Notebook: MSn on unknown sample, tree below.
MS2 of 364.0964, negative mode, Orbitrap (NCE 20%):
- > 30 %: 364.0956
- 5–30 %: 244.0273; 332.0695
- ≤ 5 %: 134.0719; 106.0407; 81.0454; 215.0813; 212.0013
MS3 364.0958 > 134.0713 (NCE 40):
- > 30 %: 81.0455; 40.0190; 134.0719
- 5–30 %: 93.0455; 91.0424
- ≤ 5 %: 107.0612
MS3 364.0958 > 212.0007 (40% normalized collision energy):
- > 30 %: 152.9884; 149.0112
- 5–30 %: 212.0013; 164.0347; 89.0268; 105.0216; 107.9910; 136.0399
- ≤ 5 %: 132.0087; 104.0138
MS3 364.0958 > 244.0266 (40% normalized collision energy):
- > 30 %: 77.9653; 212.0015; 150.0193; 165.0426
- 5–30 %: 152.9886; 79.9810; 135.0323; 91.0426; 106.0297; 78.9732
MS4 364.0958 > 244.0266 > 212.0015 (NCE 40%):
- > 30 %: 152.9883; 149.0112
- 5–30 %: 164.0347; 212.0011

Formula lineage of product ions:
C16H18N3O5S- -(C8H12N2O)-> C8H6NO4S-
1. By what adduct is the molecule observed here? [M-H]-
2. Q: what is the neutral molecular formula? C16H19N3O5S
3. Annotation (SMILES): COC(=O)c1ccc(OC)c(S(=O)(=O)NC2CCn3nccc3C2)c1
